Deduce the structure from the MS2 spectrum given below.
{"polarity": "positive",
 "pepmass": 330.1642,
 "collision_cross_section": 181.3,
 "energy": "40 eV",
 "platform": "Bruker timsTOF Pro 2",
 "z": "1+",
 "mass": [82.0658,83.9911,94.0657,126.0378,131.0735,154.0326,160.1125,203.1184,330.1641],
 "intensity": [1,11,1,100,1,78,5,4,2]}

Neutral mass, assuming [M+H]+: 330.1642 - 1.0073 = 329.1569 Da.
10 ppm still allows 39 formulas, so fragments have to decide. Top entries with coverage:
C15H24FN3O2S -1.2 ppm, 100%
C18H23N3OS +2.2 ppm, 100%
C15H21F2N3O3 +5.5 ppm, 100%
C11H20FN9S +6.9 ppm, 100%
C15H21F2N3O3 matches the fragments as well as C18H23N3OS; still, the formula is C18H23N3OS (+2.2 ppm, RDBE 9).
How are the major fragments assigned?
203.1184 C12H15N2O+, loss of C6H9NS
160.1125 C11H14N+, loss of C7H10N2OS
154.0326 C7H8NOS+, loss of C11H16N2
126.0378 C6H8NS+, loss of C12H16N2O
83.9911 C3H2NS+, loss of C15H22N2O
Substructures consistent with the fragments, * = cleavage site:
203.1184 *C(=O)N1CCC(Cc2ccccn2)CC1
160.1125 *CCC(CC*)Cc1ccccn1
154.0326 *C(=O)c1cnc(C(C)C)s1
126.0378 *c1cnc(C(C)C)s1
The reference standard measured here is 2-({1-[2-(propan-2-yl)-1,3-thiazole-5-carbonyl]piperidin-4-yl}methyl)pyridine, C18H23N3OS, CC(C)c1ncc(C(=O)N2CCC(Cc3ccccn3)CC2)s1.
